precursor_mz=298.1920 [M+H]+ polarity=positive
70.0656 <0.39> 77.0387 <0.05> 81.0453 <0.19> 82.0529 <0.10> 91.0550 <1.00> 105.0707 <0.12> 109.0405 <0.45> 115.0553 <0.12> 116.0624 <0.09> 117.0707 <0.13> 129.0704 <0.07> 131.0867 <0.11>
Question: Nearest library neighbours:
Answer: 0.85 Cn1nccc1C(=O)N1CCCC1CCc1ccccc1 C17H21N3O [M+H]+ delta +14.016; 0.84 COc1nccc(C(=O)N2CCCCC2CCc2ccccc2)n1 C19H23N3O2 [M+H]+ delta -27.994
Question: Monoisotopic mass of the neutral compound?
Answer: 297.1841
Question: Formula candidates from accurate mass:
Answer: C18H23N3O (+2.1 ppm), C11H20FN9 (+7.2 ppm), C13H29FNO3P (-7.4 ppm), C15H27N3OS (-9.3 ppm); 15 CHNOPSFCl formulas within 10 ppm
Question: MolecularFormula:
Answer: C18H23N3O
Question: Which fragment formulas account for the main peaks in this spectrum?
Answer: 131.0867 C10H11+; 117.0707 C9H9+; 115.0553 C9H7+; 109.0405 C5H5N2O+; 105.0707 C8H9+; 91.0550 C7H7+; 81.0453 C4H5N2+; 70.0656 C4H8N+
Question: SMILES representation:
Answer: CCC(c1ccccc1)C1CCCN1C(=O)c1ccnn1C
Question: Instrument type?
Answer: Bruker timsTOF Pro 2
Question: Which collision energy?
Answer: 60 eV
Question: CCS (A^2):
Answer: 168.7
